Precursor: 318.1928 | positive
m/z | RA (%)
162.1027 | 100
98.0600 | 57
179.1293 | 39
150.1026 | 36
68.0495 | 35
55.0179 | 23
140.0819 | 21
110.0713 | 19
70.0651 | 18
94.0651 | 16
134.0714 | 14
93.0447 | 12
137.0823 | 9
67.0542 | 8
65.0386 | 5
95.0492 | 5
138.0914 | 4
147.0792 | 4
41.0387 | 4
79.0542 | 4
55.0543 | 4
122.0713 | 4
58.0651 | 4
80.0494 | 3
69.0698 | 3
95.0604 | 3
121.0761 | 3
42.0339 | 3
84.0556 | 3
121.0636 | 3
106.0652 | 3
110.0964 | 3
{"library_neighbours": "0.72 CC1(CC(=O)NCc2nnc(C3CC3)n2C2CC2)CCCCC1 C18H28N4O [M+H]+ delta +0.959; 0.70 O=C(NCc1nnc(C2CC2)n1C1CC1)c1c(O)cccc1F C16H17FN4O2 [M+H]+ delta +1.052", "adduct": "[M+H]+", "neutral_mass": "317.1852", "formula": "C16H23N5O2", "rdbe": "8", "smiles": "O=C(CC1CCCC(=O)N1)NCc1nnc(C2CC2)n1C1CC1", "instrument": "Orbitrap ID-X", "collision_energy": "NCE 60"}
